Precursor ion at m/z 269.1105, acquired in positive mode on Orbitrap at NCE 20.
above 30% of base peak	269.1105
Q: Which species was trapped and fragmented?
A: [M+H]+
Q: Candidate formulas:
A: C8H12N8O3 (0.0 ppm), C16H16N2S (-0.7 ppm), C15H18ClFO (+0.8 ppm), C8H20N4O2S2 (+1.7 ppm), C12H19ClF2O2 (-3.5 ppm); 11 CHNOPSFCl formulas within 5 ppm
Q: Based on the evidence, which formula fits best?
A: C16H16N2S
Q: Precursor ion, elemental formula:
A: C16H17N2S+
